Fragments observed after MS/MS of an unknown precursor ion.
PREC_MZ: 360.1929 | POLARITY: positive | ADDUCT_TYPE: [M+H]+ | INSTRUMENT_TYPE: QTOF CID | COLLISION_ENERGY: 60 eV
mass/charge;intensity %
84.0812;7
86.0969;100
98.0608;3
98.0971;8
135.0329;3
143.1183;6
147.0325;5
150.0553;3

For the [M+H]+ case the neutral comes to 360.1929 - 1.0073 = 359.1856 Da.
Mass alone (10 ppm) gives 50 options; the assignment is C19H25N3O4, error +3.1 ppm, RDBE 9.
Interpreting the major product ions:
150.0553 C8H8NO2+, loss of C11H18N2O2
147.0325 C8H5NO2+, loss of C11H21N2O2
143.1183 C7H15N2O+, loss of C12H11NO3
98.0971 C6H12N+, loss of C13H14N2O4
86.0969 C5H12N+, loss of C14H14N2O4
84.0812 C5H10N+, loss of C14H16N2O4; tetrahydropyridinium (piperidine type)
What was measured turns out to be COc1cc(C#N)ccc1OCCCC(=O)NCC(=O)N1CCCCC1, i.e. C19H25N3O4.
